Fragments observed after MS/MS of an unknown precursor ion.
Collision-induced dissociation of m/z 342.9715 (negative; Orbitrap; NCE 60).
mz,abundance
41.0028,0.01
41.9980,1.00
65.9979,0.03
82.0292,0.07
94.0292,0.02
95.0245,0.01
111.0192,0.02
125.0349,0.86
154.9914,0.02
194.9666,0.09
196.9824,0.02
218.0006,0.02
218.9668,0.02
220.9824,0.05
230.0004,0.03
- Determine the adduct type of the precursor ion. [M-H]-
- Molecule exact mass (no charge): 343.9789
- Which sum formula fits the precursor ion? C13H9Cl2N2O3S-
- Assign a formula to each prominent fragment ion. 41.9980 CNO-
- Assignment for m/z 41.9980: CNO-
- Single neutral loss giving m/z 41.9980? C12H9Cl2NO2S
- Are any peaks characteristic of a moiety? 41.9980 = cyanate
- Top-ranked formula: C13H10Cl2N2O3S
- What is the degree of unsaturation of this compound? 9
- What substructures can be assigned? ketone; thioether; benzene ring; pyrimidine; aryl chloride
- In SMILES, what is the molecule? O=C(CSCc1cc(=O)[nH]c(=O)[nH]1)c1ccc(Cl)cc1Cl
